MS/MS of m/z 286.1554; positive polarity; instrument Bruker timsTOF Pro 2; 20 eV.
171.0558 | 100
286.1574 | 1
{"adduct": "[M+H]+", "formula": "C16H19N3O2", "fragments": "171.0558 C10H7N2O+", "smiles": "O=C(NCCC1CCCO1)c1ccccc1-n1cccn1"}
